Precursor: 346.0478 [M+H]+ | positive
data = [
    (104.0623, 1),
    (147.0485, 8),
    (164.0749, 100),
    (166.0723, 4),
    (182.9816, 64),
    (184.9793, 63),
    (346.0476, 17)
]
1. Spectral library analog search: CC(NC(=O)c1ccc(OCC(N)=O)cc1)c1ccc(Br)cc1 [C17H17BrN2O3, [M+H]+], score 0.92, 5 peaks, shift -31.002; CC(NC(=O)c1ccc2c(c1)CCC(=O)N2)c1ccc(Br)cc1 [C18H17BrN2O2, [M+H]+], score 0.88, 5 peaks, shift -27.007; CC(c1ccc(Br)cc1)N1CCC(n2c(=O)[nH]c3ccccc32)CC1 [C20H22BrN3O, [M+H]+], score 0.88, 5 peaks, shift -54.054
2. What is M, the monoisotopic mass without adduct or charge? 345.0398
3. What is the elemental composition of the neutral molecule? C14H20BrNO2S
4. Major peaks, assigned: 182.9816 C8H8Br+, 164.0749 C6H14NO2S+, 147.0485 C6H11O2S+
5. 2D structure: CC(NCC1(CS(C)(=O)=O)CC1)c1ccc(Br)cc1
6. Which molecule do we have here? [(1R)-1-(4-bromophenyl)ethyl]({[1-(methanesulfonylmethyl)cyclopropyl]methyl})amine
7. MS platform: Bruker timsTOF Pro 2
8. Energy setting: 20 eV
9. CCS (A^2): 170.9
